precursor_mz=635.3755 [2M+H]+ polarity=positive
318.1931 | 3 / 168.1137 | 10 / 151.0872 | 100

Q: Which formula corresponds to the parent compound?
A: C16H23N5O2
Q: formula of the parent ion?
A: C32H47N10O4+
Q: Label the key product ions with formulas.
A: 318.1931 C16H24N5O2+; 168.1137 C8H14N3O+; 151.0872 C8H11N2O+
Q: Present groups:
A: amide
Q: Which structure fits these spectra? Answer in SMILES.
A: CN(C)C(=O)c1ccc(CNc2nnc(CC3CCCC3)o2)[nH]1
Q: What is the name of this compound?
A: 5-({[5-(cyclopentylmethyl)-1,3,4-oxadiazol-2-yl]amino}methyl)-N,N-dimethyl-1H-pyrrole-2-carboxamide
Q: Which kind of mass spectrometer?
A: Bruker timsTOF Pro 2
Q: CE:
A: 40 eV
Q: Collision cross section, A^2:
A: 250.9
